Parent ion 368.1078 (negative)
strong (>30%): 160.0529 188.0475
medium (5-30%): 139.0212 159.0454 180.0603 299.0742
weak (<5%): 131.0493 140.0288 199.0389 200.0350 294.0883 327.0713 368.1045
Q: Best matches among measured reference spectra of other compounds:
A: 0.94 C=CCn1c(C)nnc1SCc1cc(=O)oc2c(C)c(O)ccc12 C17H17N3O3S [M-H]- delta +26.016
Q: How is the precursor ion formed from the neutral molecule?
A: [M-H]-
Q: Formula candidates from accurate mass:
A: C19H16F5NO (-0.3 ppm), C12H19N9OS2 (-0.9 ppm), C19H19N3O3S (+1.0 ppm); 103 CHNOPSFCl formulas within 10 ppm
Q: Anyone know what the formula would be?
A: C19H19N3O3S
Q: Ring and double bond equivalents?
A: 12
Q: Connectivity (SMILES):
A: C=CCn1c(SCc2cc(=O)oc3c(C)c(O)ccc23)nnc1C1CC1
Q: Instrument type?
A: Bruker timsTOF Pro 2
Q: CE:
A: 40 eV
Q: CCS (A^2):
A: 181.7
